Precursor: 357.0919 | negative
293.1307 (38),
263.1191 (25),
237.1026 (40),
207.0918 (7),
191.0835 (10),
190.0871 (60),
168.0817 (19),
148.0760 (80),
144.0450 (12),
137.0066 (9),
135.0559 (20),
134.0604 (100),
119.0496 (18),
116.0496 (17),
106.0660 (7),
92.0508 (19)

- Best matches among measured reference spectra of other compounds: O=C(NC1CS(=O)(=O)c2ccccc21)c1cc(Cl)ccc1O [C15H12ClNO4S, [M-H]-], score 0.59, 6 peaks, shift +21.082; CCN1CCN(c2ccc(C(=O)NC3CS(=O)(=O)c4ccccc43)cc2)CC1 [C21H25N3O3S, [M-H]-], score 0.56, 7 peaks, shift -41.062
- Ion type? [M-H]-
- exact_mass_neutral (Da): 358.0987
- Elemental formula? C18H18N2O4S
- Structural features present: amide; sulfone; benzene ring
- What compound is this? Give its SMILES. CCC(=O)Nc1cccc(C(=O)NC2CS(=O)(=O)c3ccccc32)c1
- Which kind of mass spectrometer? Bruker timsTOF Pro 2
- Collision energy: 40 eV
- Collision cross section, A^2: 194.6
